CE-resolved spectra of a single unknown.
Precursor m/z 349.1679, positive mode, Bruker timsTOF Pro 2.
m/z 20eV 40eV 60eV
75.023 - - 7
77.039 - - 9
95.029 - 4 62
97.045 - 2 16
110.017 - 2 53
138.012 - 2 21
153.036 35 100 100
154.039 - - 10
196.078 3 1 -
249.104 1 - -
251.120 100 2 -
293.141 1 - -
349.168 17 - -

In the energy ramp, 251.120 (C13H16FN2O2+) starts as the base peak and 153.036 (C8H6FO2+) ends as it.
What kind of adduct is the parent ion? [M+H]+. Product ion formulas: 251.120 C13H16FN2O2+; 153.036 C8H6FO2+; 97.045 C6H6F+; 95.029 C6H4F+. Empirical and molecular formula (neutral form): C17H21FN4O3. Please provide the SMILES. CCc1nc(CN2CCN(C(=O)c3cc(F)ccc3OC)CC2)no1.
